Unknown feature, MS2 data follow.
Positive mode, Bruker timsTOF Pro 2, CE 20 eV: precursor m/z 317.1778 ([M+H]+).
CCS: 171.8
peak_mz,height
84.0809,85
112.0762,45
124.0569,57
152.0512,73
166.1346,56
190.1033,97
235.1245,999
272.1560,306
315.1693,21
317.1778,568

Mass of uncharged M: 316.1699. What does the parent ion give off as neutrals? CH3NO (formamide (or NH3 + CO)) to 272.1560. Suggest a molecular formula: C17H21FN4O. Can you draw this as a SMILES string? Cc1cnn(CC2CCCN2C(C(N)=O)c2ccc(F)cc2)c1.
